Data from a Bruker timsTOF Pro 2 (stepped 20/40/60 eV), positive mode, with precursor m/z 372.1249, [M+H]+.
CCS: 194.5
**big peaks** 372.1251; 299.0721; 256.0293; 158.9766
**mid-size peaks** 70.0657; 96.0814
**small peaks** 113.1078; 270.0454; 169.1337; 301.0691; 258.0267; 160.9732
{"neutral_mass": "371.1167", "formula": "C17H23Cl2N3O2", "rdbe": "7", "smiles": "CN(C)C(=O)CN1CCC(NC(=O)Cc2ccc(Cl)c(Cl)c2)CC1", "name": "2-{4-[2-(3,4-dichlorophenyl)acetamido]piperidin-1-yl}-N,N-dimethylacetamide"}
